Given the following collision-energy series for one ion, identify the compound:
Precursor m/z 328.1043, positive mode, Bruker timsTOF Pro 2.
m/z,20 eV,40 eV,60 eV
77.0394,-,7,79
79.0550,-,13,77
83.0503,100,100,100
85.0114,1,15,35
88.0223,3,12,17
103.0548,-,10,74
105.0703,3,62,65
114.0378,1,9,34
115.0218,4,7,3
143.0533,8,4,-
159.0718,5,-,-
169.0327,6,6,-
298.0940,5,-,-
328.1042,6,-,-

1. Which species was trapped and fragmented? [M+H]+
2. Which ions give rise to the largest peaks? 114.0378 C5H8NS+, 105.0703 C8H9+, 103.0548 C8H7+, 85.0114 C4H5S+, 83.0503 C5H7O+, 79.0550 C6H7+, 77.0394 C6H5+
3. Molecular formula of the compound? C15H21NO3S2
4. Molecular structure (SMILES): CCc1cccc(S(=O)(=O)N2CCSC3COCCC32)c1
5. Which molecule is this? 1-(3-ethylbenzenesulfonyl)-octahydropyrano[3,4-b][1,4]thiazine
